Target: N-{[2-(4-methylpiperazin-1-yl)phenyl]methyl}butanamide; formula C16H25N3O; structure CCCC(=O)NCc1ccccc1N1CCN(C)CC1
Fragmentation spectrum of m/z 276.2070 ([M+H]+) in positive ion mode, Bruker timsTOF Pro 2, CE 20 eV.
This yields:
big peaks (over 30%): [177.139 [C11H17N2+], 189.139 [C12H17N2+], 276.208 [C16H26N3O+]]
mid-size peaks (5 to 30%): [146.097 [C10H12N+]]
small peaks (up to 5%): [174.116 [C11H14N2+]]
Collision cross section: 163.3
